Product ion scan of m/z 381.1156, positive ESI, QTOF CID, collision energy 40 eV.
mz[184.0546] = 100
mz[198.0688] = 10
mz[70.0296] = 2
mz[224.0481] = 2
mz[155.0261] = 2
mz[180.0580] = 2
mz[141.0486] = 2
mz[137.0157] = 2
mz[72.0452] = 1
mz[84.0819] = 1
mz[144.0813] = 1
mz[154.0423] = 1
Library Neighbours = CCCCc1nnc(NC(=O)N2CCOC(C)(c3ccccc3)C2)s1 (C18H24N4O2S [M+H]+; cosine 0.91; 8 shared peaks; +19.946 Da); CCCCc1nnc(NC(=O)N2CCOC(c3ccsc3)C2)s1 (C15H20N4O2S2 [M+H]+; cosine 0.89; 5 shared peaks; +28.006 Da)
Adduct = [M+H]+
Candidate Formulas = C17H21ClN4O2S (+2.5 ppm), C19H19ClF2N2O2 (-5.2 ppm), C9H22F2N6O4S2 (-7.6 ppm); 157 CHNOPSFCl formulas within 10 ppm
Formula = C17H21ClN4O2S
Fragments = 198.0688 C10H13ClNO+; 184.0546 C7H10N3OS+
Smiles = C(=O)(Nc1nnc(CCCC)s1)N1CCOC(c2ccccc2Cl)C1
